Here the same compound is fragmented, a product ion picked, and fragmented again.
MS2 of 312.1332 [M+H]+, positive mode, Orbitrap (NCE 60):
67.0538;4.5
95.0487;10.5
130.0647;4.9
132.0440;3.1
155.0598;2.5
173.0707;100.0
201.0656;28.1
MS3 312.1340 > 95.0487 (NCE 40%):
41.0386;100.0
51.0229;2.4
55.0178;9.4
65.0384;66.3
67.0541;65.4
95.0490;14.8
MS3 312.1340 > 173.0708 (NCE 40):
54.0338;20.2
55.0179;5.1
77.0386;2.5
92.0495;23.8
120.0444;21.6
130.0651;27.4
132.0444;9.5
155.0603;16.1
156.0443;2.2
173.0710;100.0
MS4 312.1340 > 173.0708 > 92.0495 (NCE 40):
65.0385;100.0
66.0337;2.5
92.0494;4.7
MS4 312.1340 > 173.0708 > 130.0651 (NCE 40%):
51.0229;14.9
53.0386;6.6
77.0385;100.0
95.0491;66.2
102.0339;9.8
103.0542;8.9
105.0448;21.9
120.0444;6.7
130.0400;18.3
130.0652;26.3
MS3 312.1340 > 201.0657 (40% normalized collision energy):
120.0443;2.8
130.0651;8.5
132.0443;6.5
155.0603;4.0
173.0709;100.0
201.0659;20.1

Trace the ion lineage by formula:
C17H18N3O3+ -(C11H11N3O2)-> C6H7O+
C17H18N3O3+ -(C7H9NO2)-> C10H9N2O+ -(C4H3NO)-> C6H6N+
C17H18N3O3+ -(C7H9NO2)-> C10H9N2O+ -(CHNO)-> C9H8N+
C17H18N3O3+ -(C6H9NO)-> C11H9N2O2+
{"formula": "C17H17N3O3", "smiles": "O=C(CCc1nc(=O)c2ccccc2[nH]1)NCCc1ccco1"}
